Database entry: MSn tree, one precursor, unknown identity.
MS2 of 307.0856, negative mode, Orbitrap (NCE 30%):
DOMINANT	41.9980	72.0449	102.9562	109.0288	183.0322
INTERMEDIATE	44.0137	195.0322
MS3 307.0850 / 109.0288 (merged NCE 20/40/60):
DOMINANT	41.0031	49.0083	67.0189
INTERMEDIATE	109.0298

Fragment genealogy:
C15H16ClN2O3-, minus C9H11ClN2O gives C6H5O2-
What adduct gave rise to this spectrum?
[M-H]-
So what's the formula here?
C15H17ClN2O3
Deduced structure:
O=C(NCCC(O)c1ccco1)NCc1ccc(Cl)cc1
